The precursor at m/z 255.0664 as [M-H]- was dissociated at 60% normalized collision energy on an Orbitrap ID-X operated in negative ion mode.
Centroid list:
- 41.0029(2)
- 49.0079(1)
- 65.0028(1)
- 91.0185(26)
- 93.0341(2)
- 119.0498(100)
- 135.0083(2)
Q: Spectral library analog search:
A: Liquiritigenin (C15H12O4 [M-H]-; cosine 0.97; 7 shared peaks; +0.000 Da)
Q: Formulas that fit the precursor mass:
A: C6H14FN4O4P (0.0 ppm), C15H12O4 (+0.5 ppm), C7H14ClFN4O3 (-0.7 ppm), C8H12N6O2S (-2.2 ppm), C9H18Cl2N2O2 (-3.3 ppm); 14 CHNOPSFCl formulas within 5 ppm
Q: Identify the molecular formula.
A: C15H12O4
Q: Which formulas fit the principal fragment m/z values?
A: 119.0498 C8H7O-, 91.0185 C6H3O-
Q: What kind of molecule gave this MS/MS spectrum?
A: Linear 1,3-diarylpropanoids / Chalcones and dihydrochalcones
Q: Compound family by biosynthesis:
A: Shikimates and Phenylpropanoids > Flavonoids > Chalcones
Q: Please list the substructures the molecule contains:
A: ketone; phenol; benzene ring
Q: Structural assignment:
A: O=C(C=Cc1ccc(O)cc1)c1ccc(O)cc1O
Q: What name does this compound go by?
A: isoliquiritigenin
